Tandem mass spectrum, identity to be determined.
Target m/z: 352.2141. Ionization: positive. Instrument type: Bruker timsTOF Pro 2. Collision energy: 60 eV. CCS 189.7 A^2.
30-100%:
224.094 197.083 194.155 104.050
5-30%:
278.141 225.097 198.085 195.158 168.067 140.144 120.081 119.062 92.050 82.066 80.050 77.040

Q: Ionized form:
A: [M+H]+
Q: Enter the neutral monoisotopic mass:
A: 351.2059
Q: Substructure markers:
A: 77.040 = phenyl
Q: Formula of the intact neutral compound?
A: C20H25N5O
Q: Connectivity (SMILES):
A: CC(C)(C)C1CCN(c2ccc3nnc(-c4ccccc4)n3n2)CC1O
